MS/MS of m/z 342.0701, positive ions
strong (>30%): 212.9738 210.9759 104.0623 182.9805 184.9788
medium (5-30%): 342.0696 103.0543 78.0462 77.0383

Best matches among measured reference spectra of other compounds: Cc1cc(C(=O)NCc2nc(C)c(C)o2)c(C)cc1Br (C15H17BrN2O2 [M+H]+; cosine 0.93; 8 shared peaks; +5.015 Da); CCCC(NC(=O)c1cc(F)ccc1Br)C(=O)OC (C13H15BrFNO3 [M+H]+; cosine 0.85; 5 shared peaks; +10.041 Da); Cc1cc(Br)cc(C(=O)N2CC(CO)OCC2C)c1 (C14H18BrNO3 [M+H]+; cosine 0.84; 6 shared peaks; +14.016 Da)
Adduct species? [M+H]+
Molecular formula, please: C15H20BrNO3
Which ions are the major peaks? 210.9759 C9H8BrO+; 182.9805 C8H8Br+; 104.0623 C8H8+; 103.0543 C8H7+; 78.0462 C6H6+; 77.0383 C6H5+
Library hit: [4-(4-bromo-2,5-dimethylbenzoyl)-5-methylmorpholin-2-yl]methanol
In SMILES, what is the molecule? Cc1cc(C(=O)N2CC(CO)OCC2C)c(C)cc1Br
Instrument: Bruker timsTOF Pro 2
Which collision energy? stepped 20/40/60 eV
Collision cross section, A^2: 170.6
